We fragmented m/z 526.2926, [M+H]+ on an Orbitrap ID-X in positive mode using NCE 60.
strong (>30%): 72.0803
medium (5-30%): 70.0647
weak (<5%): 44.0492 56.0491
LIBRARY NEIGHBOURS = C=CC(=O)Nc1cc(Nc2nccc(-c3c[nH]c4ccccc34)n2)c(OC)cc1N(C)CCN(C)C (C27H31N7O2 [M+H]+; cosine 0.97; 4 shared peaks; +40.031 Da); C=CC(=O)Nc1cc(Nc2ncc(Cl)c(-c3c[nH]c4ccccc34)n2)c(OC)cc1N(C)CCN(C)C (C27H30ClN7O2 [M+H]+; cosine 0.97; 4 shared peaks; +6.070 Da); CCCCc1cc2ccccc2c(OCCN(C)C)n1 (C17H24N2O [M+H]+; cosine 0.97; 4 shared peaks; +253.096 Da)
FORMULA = C30H35N7O2
FRAGMENTS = 72.0803 C4H10N+; 70.0647 C4H8N+
GROUPS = amide; methoxy; tertiary amine; aniline nitrogen; benzene ring; indole; pyrimidine
SMILES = C=CC(=O)Nc1cc(Nc2nccc(-c3cn(C4CC4)c4ccccc34)n2)c(OC)cc1N(C)CCN(C)C
NAME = Almonertinib
